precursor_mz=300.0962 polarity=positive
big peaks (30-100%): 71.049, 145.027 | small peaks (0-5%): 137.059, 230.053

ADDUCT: [M+H]+
FORMULA: C13H12F3N3O2
GROUPS: benzene ring; aryl fluoride
SMILES: Fc1cc(CNc2nnc(C3CCCO3)o2)cc(F)c1F
NAME: 5-(oxolan-2-yl)-N-[(3,4,5-trifluorophenyl)methyl]-1,3,4-oxadiazol-2-amine
INSTRUMENT: Bruker timsTOF Pro 2
COLLISION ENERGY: 40 eV
CCS: 167.1
